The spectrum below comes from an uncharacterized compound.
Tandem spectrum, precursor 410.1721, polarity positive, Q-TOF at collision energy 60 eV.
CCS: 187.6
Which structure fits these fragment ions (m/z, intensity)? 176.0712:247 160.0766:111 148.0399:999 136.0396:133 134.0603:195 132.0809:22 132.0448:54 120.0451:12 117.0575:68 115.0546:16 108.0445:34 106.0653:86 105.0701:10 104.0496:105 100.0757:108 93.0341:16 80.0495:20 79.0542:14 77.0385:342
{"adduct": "[M+H]+", "neutral_mass": "409.1638", "precursor_ion": "C22H24N3O5+", "formula": "C22H23N3O5", "rdbe": "13", "smiles": "CN(C)C(=O)C1CN(C(=O)CCCn2c(=O)oc3ccccc32)c2ccccc2O1"}
